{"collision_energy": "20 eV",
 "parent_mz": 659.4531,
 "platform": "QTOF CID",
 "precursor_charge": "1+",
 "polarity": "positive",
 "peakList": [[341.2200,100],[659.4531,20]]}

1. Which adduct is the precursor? [2M+Na]+
2. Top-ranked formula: C19H30N2O2
3. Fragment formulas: 341.2200 C19H30N2NaO2+
